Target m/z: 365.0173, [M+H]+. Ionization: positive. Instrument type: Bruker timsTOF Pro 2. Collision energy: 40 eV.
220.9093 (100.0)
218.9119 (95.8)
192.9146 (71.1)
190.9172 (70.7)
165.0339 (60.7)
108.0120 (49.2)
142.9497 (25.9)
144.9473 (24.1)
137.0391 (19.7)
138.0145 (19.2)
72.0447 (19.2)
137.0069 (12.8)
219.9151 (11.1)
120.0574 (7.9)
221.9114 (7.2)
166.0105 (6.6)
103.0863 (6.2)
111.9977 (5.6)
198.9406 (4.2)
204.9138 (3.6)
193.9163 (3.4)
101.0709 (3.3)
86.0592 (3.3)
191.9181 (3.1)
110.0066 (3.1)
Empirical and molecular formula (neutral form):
C12H17BrN2O4S
Calculated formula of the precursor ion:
C12H18BrN2O4S+
Please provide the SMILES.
c1(Br)ccc(OCC)c(S(=O)(=O)NCC(=O)N(C)C)c1
Putative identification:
2-(5-bromo-2-ethoxybenzenesulfonamido)-N,N-dimethylacetamide
